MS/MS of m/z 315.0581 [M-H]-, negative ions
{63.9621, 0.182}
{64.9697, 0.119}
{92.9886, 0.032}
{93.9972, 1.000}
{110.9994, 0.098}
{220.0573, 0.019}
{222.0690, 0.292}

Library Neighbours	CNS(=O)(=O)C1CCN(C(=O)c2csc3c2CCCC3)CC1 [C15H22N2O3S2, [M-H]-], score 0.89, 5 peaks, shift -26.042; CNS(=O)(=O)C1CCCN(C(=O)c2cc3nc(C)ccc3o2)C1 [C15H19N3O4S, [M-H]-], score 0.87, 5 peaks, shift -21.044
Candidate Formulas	C12H14F5O2P (+0.7 ppm), C13H17ClN2O3S (+1.7 ppm), C14H10ClFN6 (+4.5 ppm), C10H16Cl2F2N4O (-4.9 ppm); 78 CHNOPSFCl formulas within 10 ppm
Formula	C13H17ClN2O3S
Smiles	CNS(=O)(=O)CC1CCCN1C(=O)c1cccc(Cl)c1
Instrument	Bruker timsTOF Pro 2
Collision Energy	40 eV
Ccs	170.5
